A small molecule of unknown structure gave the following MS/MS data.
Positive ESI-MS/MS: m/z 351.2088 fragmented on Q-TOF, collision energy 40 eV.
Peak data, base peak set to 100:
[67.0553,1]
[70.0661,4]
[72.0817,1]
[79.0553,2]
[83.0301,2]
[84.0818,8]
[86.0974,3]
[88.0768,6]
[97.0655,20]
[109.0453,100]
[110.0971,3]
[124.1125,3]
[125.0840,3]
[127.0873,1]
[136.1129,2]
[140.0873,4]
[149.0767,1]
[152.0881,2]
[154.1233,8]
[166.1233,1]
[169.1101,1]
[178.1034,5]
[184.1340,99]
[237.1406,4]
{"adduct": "[M+H]+", "precursor_ion": "C19H28FN2O3+", "formula": "C19H27FN2O3", "rdbe": "7", "smiles": "CC1CN(CC(=O)N(C)Cc2ccc(F)cc2)CC2(CCOCC2)O1"}
